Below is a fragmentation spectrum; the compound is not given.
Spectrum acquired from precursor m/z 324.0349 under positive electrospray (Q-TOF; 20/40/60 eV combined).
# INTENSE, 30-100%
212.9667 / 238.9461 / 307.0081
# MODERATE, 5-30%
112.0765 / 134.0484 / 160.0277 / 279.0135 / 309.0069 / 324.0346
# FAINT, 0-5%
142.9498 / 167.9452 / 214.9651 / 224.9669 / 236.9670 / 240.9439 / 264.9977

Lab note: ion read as [M+H]+, so M = 324.0349 - 1.0073 = 323.0276 Da.
The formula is C13H14BrN3O2 (+2.1 ppm, RDBE 8).
Main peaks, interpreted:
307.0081 C13H12BrN2O2+, loss of ammonia (H3N)
279.0135 C12H12BrN2O+, loss of formamide (or NH3 + CO) (CH3NO)
212.9667 C7H6BrN2O+, loss of C6H9NO
134.0484 C7H6N2O+, loss of C6H9BrNO
112.0765 C6H10NO+, loss of C7H5BrN2O
Give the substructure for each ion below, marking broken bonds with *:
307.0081 *C(=O)CC1(CNc2nc3cc(Br)ccc3o2)CC1
279.0135 *CC1(CNc2nc3cc(Br)ccc3o2)CC1
212.9667 *Nc1nc2cc(Br)ccc2o1
134.0484 *Nc1nc2cc(*)ccc2o1
Assigned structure NC(=O)CC1(CNc2nc3cc(Br)ccc3o2)CC1; molecular formula C13H14BrN3O2.
